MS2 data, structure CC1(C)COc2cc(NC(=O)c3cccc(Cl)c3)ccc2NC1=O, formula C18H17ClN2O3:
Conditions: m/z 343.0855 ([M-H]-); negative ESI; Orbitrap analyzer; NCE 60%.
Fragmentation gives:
[41.998, 18],
[132.008, 10],
[134.024, 52],
[148.027, 27],
[161.035, 56],
[175.014, 100],
[178.005, 6],
[209.047, 10],
[215.014, 16],
[244.016, 13],
[245.024, 8],
[246.032, 11],
[258.019, 6],
[259.027, 21],
[273.043, 65],
[287.022, 18]
